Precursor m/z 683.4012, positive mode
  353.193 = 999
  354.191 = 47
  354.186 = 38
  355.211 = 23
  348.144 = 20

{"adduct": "[2M+Na]+", "formula": "C18H26N4O2", "instrument": "Bruker timsTOF Pro 2", "collision_energy": "20 eV", "ccs": "281.8"}
